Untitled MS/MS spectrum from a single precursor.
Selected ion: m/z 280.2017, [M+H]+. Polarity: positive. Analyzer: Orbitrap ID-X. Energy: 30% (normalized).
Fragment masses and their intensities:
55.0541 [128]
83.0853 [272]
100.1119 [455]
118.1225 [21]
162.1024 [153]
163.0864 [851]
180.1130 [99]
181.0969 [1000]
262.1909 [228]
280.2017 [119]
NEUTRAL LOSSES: H2O (water) to 262.1909
FORMULA: C15H25N3O2
SMILES: CCC(C)C(CO)NC(=O)c1n[nH]c2c1CCCCC2
